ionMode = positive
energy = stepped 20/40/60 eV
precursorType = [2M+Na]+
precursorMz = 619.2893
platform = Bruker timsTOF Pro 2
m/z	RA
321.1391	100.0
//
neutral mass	298.1493
formula	C15H20F2N2O2
rdbe	6
